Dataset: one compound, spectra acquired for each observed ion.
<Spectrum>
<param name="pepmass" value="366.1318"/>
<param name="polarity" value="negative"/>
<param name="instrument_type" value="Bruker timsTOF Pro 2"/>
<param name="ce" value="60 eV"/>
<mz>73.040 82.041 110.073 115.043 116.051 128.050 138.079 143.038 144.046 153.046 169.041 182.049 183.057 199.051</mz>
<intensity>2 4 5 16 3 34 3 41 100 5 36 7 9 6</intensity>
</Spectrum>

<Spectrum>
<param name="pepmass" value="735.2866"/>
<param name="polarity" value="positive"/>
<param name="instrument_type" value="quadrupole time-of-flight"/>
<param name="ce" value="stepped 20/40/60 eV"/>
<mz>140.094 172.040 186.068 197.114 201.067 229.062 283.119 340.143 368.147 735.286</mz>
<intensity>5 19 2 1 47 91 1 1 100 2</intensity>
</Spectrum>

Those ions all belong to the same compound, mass 367.1391 from 366.1318 as [M-H]-; 367.1397 from 735.2866 as [2M+H]+.
Chemical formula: C17H17N7O3. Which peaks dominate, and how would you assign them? from the [2M+H]+ precursor, 368.147 C17H18N7O3+; 229.062 C12H9N2O3+; 201.067 C11H9N2O2+; 172.040 C10H6NO2+; 140.094 C5H10N5+. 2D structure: O=C(CNC(=O)c1cnc2ccccc2c1O)N1CCC(c2nn[nH]n2)C1.
